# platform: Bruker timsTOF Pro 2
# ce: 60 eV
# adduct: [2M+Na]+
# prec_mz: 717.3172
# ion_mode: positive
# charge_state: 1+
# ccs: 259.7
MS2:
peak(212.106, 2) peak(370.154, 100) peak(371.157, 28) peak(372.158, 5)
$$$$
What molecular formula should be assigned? C21H21N3O2
Proposed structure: c1ccccc1CN(CC1CCCO1)C(=O)c1nccc2cccnc12
